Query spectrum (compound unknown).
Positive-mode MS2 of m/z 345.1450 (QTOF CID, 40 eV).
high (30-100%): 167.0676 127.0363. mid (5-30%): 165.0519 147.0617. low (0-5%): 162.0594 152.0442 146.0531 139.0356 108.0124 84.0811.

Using [M+H]+, the arithmetic 345.1450 - 1.0073 gives 344.1377 Da for M.
Elemental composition C16H22F2N2O2S (+2.1 ppm, RDBE 6), picked from 73 formulas within 10 ppm.
Main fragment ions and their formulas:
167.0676 C10H9F2+, loss of C6H14N2O2S
165.0519 C10H7F2+, loss of C6H16N2O2S
152.0442 C9H6F2+, loss of C7H17N2O2S
139.0356 C8H5F2+, loss of C8H18N2O2S
127.0363 C7H5F2+, loss of C9H18N2O2S
Substructure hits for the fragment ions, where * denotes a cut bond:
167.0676 *C(c1cc(F)ccc1F)C1CC1
165.0519 *C(c1cc(F)ccc1F)C1CC1
127.0363 *C(*)c1cc(F)ccc1F
The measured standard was N-[cyclopropyl(2,5-difluorophenyl)methyl]-1-methanesulfonylpiperidin-4-amine (C16H22F2N2O2S), SMILES C1CC(NC(c2cc(F)ccc2F)C2CC2)CCN1S(C)(=O)=O.
